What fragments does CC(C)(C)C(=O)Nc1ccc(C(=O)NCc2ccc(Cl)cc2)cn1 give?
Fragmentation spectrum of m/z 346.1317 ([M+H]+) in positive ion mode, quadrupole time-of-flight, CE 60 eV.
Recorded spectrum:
mz: 70.0287, 78.0336, 89.0390, 90.0478, 93.0446, 94.0529, 95.0606, 98.9999, 105.0450, 106.0292, 120.0556, 121.0393, 123.0557, 125.0155, 133.0407, 138.0664, 148.0513, 150.0665
RelativeIntensity: 5, 15, 7, 2, 10, 20, 7, 3, 4, 12, 4, 4, 15, 100, 3, 7, 4, 4
assignment: -, C5H4N+, C7H5+, C7H6+, C5H5N2+, C5H6N2+, C5H7N2+, -, C6H5N2+, C6H4NO+, C6H6N3+, C6H5N2O+, C6H7N2O+, C7H6Cl+, -, C6H8N3O+, C7H6N3O+, C7H8N3O+
CCS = 197.3
